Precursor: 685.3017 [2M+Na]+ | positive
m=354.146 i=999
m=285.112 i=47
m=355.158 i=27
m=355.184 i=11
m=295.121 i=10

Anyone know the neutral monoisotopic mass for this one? 331.1557. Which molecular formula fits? C15H18FN7O. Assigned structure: Cc1nnnn1-c1cc(NCc2nc(CC(C)C)no2)ccc1F. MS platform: Bruker timsTOF Pro 2. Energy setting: 40 eV. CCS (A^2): 246.9.
